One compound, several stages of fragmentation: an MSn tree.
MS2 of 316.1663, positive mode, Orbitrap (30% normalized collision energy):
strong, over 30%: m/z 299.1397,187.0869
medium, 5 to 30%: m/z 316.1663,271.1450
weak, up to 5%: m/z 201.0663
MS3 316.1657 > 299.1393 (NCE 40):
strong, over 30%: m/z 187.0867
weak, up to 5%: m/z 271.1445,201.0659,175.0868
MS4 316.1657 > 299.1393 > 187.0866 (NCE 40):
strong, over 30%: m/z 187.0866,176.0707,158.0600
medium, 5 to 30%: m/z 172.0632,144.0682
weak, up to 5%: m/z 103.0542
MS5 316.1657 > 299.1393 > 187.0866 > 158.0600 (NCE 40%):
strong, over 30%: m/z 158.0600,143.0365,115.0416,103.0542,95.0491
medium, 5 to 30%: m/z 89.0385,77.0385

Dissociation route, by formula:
C17H22N3O3+ -(H3N)-> C17H19N2O3+ -(C6H8O2)-> C11H11N2O+ -(CH3N)-> C10H8NO+
ADDUCT	[M+H]+
FORMULA	C17H21N3O3
SMILES	COc1ccc2ccc(NCC3(C(N)=O)CCOCC3)nc2c1
